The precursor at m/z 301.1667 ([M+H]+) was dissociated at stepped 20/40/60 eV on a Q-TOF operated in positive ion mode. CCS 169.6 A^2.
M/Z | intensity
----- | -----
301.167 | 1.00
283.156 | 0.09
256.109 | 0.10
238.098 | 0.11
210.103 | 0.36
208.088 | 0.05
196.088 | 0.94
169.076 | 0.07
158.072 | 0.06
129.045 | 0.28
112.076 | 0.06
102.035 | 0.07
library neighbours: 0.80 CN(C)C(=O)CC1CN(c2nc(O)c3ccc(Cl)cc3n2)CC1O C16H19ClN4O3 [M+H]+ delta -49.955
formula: C16H20N4O2
precursor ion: C16H21N4O2+
rdbe: 9
smiles: CN(C)C(=O)CC1CN(c2ncc3ccccc3n2)CC1O
name: rac-2-[(3R,4S)-4-hydroxy-1-(quinazolin-2-yl)pyrrolidin-3-yl]-N,N-dimethylacetamide
